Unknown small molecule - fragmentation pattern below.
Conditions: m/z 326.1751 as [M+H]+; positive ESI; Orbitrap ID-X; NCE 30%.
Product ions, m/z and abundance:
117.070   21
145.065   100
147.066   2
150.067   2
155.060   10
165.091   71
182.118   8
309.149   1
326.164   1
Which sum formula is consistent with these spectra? C20H23NO3. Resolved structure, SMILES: COc1ccc(CCNC(=O)C2CC2c2ccccc2)cc1OC.
